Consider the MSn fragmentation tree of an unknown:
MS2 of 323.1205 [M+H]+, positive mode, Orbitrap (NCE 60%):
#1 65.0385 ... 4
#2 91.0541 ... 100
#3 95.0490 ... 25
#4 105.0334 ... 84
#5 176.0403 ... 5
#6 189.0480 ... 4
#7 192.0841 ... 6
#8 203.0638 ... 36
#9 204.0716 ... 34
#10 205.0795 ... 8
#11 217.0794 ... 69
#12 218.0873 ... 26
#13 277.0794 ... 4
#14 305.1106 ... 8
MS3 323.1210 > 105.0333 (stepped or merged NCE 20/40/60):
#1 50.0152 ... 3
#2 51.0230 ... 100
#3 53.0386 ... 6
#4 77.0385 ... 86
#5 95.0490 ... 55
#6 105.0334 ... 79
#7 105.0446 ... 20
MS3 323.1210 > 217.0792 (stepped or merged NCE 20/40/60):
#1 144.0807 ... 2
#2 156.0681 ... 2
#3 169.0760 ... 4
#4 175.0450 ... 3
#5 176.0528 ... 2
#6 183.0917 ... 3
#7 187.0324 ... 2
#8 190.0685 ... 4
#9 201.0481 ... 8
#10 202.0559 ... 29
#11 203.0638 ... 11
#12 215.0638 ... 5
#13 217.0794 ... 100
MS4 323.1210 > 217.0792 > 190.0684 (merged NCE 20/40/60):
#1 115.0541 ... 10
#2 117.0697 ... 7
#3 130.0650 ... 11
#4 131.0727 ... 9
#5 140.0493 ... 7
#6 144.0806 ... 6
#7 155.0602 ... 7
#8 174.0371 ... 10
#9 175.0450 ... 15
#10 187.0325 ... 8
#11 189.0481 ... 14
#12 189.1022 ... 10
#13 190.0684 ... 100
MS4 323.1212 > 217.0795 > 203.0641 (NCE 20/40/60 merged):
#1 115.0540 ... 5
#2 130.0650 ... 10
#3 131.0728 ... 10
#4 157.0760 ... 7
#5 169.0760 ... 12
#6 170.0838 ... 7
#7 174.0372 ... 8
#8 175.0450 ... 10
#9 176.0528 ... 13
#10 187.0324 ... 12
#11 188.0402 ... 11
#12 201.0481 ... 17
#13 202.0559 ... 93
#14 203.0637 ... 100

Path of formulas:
C19H19N2OS+ -(C12H14N2S)-> C7H5O+
C19H19N2OS+ -(C7H6O)-> C12H13N2S+ -(CHN)-> C11H12NS+
C19H19N2OS+ -(C7H6O)-> C12H13N2S+ -(CH2)-> C11H11N2S+
formula	C19H18N2OS
smiles	c1(SCC(=O)c2ccccc2)nc(C)c2c(c1C#N)CCCC2
name	1-methyl-3-[(2-oxo-2-phenylethyl)sulfanyl]-5,6,7,8-tetrahydro-4-isoquinolinecarbonitrile
